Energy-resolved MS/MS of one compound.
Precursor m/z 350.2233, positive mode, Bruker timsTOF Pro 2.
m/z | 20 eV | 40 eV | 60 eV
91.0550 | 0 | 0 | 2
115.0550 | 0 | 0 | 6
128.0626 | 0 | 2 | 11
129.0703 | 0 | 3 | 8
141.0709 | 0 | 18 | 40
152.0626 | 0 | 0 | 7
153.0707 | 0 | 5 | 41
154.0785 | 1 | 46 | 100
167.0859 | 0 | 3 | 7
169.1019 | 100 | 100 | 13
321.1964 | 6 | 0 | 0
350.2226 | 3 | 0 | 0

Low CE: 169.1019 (C13H13+) most intense. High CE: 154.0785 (C12H10+) most intense.
PRECURSOR_TYPE: [M+H]+. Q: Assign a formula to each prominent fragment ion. 169.1019 C13H13+, 154.0785 C12H10+, 153.0707 C12H9+, 141.0709 C11H9+, 128.0626 C10H8+. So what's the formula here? C22H27N3O. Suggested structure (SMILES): CCc1ccc2ccccc2c1CNCC1CCOC1c1ccnn1C.
